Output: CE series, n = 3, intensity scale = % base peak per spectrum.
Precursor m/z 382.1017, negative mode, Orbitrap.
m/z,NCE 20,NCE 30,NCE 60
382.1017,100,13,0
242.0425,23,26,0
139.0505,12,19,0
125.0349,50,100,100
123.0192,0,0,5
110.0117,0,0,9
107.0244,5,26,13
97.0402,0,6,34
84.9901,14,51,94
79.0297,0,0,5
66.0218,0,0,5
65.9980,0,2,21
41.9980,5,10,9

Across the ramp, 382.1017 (C17H15F3N3O4-) is the base peak at the low end and 125.0349 (C5H5N2O2-) at the high end.
ADDUCT: [M-H]-
FRAGMENTS: 139.0505 C6H7N2O2-, 125.0349 C5H5N2O2-, 107.0244 C5H3N2O-, 97.0402 C4H5N2O-, 84.9901 CF3O-, 41.9980 CNO-
FORMULA: C17H16F3N3O4
SMILES: COC(=O)c1cnn(CC(=O)NC2(c3ccc(OC(F)(F)F)cc3)CC2)c1
